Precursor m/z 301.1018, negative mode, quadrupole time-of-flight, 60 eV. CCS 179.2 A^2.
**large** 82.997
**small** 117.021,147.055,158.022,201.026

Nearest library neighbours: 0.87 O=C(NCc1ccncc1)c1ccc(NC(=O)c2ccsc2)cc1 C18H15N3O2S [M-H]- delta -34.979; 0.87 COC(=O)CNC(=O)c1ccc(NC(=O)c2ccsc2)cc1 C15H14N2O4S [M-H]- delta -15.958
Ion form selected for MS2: [M-H]-
Top-ranked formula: C16H18N2O2S
Peak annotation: 201.026 C11H7NOS-; 82.997 C4H3S-
Q: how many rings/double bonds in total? 9
Structural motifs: amide; benzene ring; thiophene
What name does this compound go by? N-[4-(diethylcarbamoyl)phenyl]thiophene-3-carboxamide
Report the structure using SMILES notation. CCN(CC)C(=O)c1ccc(NC(=O)c2ccsc2)cc1
